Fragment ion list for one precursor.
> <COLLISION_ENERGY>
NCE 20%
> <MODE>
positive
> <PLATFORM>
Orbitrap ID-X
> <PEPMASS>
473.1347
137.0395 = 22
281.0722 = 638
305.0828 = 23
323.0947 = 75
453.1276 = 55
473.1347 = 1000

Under [M+H]+, neutral M equals 473.1347 - 1.0073 = 472.1274 Da.
5 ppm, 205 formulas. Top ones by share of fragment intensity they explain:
C14H18ClF5N10O +0.1 ppm, 100%
C23H20F3N4O2P -0.4 ppm, 100%
C13H18F5N10O2P +0.5 ppm, 100%
C22H16F4N6O2 +0.7 ppm, 100%
C13H19F3N8O8 -0.8 ppm, 100%
Spectrum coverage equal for C22H16F4N6O2 and C13H19F3N8O8. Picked C22H16F4N6O2, +0.7 ppm, RDBE 16.
Working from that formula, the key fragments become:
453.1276 C22H16F3N6O2+, loss of hydrogen fluoride (FH)
281.0722 C16H10FN2O2+, loss of C6H7F3N4
Each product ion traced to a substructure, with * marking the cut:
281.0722 *C(=O)c1cc(Cc2n[nH]c(=O)c3ccccc23)ccc1F
The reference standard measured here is Fluzoparib, C22H16F4N6O2, O=C(c1cc(Cc2n[nH]c(=O)c3ccccc23)ccc1F)N1CCn2nc(C(F)(F)F)nc2C1.
